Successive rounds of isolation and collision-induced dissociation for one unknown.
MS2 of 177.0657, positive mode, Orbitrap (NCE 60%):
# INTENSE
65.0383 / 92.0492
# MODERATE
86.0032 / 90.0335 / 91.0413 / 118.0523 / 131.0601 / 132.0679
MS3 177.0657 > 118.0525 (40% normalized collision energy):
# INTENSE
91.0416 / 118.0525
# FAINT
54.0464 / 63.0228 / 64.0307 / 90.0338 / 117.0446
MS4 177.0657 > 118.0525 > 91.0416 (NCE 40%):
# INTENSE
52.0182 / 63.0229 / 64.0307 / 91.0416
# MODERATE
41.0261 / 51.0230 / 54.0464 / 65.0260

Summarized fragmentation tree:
C9H9N2O2+ -(C2H3O2)-> C7H6N2+ -(CHN)-> C6H5N+
{"adduct": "[M+H]+", "formula": "C9H8N2O2", "smiles": "Cn1nc2ccccc2c1C(=O)O"}
